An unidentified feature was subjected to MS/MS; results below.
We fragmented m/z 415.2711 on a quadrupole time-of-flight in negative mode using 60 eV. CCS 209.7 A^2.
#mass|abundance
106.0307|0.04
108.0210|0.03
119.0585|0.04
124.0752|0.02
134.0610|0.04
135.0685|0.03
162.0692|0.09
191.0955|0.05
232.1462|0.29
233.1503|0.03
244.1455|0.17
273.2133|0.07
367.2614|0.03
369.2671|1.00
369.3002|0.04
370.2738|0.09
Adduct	[M+HCOO]-
Formula	C22H34N4O
Groups	amide, tertiary amine, piperidine, pyrazole
Smiles	O=C(Nc1c[nH]nc1C1CCCN(CC23CCC(CC2)C3)C1)C1CCCC1
